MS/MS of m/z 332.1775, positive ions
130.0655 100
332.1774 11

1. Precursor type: [M+H]+
2. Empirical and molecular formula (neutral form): C18H22FN3O2
3. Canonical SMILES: O=C(C1CC(F)CN1Cc1cccc2[nH]ccc12)N1CCOCC1
4. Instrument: Bruker timsTOF Pro 2
5. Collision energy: 20 eV
6. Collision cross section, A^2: 173.3
